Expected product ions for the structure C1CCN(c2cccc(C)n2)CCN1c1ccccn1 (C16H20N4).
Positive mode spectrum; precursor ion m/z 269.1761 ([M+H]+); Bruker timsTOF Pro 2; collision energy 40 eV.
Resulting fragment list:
78.034;15 92.050;18 94.065;5 95.061;3 106.066;2 107.061;100 108.080;3 109.075;4 121.077;84 123.091;3 132.068;3 133.076;17 135.092;79 137.107;4 147.092;16 149.108;52
